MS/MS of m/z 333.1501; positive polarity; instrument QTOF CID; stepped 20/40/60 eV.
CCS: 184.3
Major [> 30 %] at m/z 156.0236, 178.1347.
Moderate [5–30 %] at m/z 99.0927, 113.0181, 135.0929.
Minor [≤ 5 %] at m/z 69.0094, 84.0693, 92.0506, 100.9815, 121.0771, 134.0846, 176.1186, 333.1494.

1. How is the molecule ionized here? [M+H]+
2. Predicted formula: C15H20N6OS
3. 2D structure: CCc1nnc(NC(=O)N2CCN(Cc3ccccn3)CC2)s1
4. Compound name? N-(5-ethyl-1,3,4-thiadiazol-2-yl)-4-[(pyridin-2-yl)methyl]piperazine-1-carboxamide
